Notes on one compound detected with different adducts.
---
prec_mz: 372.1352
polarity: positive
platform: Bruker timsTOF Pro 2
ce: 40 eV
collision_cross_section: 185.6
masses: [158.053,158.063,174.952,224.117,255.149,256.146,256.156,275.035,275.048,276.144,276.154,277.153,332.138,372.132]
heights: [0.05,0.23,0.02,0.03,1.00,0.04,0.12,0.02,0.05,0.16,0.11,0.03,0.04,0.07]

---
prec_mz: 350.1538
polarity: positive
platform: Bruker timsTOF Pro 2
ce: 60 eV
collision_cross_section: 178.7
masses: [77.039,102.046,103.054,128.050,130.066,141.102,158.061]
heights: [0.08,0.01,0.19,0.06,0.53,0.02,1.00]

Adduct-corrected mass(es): 349.1460 from 372.1352 as [M+Na]+, 349.1465 from 350.1538 as [M+H]+.
MolecularFormula: C17H23N3O3S
What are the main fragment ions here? from the [M+Na]+ precursor, 332.138 C15H23N3NaO2S+, 275.048 C13H11N2O3S+, 256.156 C16H20N2O+, 255.149 C16H19N2O+, 158.063 C7H12NOS+
What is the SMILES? CS(=O)(=O)NCC1CCCCN1C(=O)c1cn(C)c2ccccc12
